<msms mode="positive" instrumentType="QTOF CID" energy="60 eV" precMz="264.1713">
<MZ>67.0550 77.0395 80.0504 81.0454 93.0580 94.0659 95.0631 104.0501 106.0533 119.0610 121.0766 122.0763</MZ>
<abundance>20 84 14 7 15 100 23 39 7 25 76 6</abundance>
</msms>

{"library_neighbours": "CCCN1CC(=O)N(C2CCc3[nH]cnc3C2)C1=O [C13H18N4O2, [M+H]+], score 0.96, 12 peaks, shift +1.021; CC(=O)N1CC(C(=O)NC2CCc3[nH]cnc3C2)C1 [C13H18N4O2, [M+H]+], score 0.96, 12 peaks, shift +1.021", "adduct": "[M+H]+", "candidate_formulas": "C7H21N9S (-0.1 ppm), C14H21N3O2 (+2.5 ppm), C12H26NO3P (-3.8 ppm), C9H22ClN7 (+5.7 ppm); 7 CHNOPSFCl formulas within 10 ppm", "formula": "C14H21N3O2", "fragments": "121.0766 C7H9N2+; 119.0610 C7H7N2+; 104.0501 C7H6N+; 95.0631 C5H7N2+; 94.0659 C6H8N+; 93.0580 C6H7N+; 77.0395 C6H5+; 67.0550 C5H7+", "groups": "amide, imidazole", "smiles": "CC1(C(=O)NC2CCc3[nH]cnc3C2)CCCOC1"}
